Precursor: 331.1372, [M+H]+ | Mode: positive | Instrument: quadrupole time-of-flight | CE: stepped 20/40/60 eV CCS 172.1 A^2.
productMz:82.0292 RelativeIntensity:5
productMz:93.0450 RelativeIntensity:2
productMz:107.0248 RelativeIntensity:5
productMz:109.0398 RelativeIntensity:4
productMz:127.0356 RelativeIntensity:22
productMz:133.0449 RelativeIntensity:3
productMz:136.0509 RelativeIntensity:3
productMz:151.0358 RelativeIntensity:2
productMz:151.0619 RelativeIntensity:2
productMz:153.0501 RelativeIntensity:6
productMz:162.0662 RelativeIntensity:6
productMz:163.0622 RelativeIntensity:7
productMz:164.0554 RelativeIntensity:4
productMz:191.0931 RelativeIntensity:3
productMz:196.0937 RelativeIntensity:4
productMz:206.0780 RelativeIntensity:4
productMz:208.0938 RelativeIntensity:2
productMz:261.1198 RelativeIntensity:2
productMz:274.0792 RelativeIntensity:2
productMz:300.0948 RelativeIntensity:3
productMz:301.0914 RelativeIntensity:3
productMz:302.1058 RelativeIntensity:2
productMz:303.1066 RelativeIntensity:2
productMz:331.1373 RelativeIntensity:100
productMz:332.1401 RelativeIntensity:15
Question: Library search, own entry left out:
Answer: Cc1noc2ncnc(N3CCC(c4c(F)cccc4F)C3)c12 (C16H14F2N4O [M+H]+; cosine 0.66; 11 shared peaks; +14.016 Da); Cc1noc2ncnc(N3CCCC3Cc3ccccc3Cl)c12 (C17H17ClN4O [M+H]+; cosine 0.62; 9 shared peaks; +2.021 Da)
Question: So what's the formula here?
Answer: C17H16F2N4O
Question: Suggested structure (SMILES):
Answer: Cc1noc2ncnc(N3CCCC(c4cc(F)ccc4F)C3)c12
